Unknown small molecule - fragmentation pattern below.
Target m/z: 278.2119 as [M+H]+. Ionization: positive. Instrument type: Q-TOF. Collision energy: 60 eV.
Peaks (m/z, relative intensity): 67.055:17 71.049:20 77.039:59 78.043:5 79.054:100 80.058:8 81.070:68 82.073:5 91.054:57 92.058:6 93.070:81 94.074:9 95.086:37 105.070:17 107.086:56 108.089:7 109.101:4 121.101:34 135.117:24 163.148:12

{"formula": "C17H27NO2", "smiles": "CC(NC(=O)C1CCCO1)C12CC3CC(CC(C3)C1)C2", "name": "N-[1-(adamantan-1-yl)ethyl]oxolane-2-carboxamide"}
